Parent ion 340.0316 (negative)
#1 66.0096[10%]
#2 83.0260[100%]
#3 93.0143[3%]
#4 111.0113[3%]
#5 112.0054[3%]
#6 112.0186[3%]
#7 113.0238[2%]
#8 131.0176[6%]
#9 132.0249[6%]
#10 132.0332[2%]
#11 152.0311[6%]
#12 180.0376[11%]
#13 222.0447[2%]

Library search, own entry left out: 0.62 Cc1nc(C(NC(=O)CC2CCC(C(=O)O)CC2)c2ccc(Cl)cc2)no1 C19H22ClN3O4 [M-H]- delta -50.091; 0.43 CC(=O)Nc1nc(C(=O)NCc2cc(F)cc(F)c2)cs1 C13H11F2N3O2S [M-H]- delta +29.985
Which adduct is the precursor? [M-H]-
Formulas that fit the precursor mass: C12H9F2N5O3S (-1.6 ppm), C11H17Cl2F4NS (-1.8 ppm), C9H15F4NO4S2 (+3.0 ppm), C11H17Cl2N3O3S (+6.2 ppm); 106 CHNOPSFCl formulas within 10 ppm
Based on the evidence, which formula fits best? C12H9F2N5O3S
Formula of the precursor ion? C12H8F2N5O3S-
Assign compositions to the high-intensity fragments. 180.0376 C8H4F2N3-, 93.0143 C6H2F-, 66.0096 C2N3-
Proposed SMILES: Cc1nc(CS(=O)(=O)c2nc(-c3cc(F)cc(F)c3)n[nH]2)no1
MS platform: Bruker timsTOF Pro 2
Which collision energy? 60 eV
CCS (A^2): 171.8
